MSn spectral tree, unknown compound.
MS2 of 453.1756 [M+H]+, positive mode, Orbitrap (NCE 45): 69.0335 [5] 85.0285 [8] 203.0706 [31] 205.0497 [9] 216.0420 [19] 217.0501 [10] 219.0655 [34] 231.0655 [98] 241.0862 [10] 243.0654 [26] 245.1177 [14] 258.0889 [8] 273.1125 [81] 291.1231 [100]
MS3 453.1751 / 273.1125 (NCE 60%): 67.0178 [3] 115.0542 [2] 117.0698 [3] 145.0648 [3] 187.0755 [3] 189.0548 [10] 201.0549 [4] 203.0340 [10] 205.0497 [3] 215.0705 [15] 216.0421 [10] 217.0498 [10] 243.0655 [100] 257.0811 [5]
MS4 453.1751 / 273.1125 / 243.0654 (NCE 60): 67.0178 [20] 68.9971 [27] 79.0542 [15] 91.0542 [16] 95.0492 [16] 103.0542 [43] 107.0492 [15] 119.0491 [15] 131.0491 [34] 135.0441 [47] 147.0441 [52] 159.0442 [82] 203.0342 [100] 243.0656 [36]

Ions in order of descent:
C22H29O10+, minus C6H12O6 gives C16H17O4+, minus C2H6 gives C14H11O4+
{"formula": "C22H28O10", "class": "1-benzopyrans", "np_class": "Polyketides / Chromanes", "smiles": "COc1c2c(cc3oc(C)cc(=O)c13)OC(C(C)(C)OC1OC(CO)C(O)C(O)C1O)C2", "name": "5-O-Methylvisammioside", "main_family": "Apiaceae"}
